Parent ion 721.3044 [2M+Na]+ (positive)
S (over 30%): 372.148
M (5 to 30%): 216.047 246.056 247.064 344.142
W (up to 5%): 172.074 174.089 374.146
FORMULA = C16H23N5O2S
RDBE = 8
SMILES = C(C)(C)Cn1nnnc1SCC(=O)N(C)Cc1ccccc1OC
NAME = N-[(2-methoxyphenyl)methyl]-N-methyl-2-{[1-(2-methylpropyl)-1H-1,2,3,4-tetrazol-5-yl]sulfanyl}acetamide
INSTRUMENT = Bruker timsTOF Pro 2
COLLISION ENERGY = 20/40/60 eV combined
CCS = 266.8
